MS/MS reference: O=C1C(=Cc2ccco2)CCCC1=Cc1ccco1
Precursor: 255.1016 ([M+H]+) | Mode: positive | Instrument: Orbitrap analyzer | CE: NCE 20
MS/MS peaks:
81.0334   36; 107.0491   26; 135.0440   34; 199.1115   29; 226.0989   202; 227.1066   151; 255.1015   999
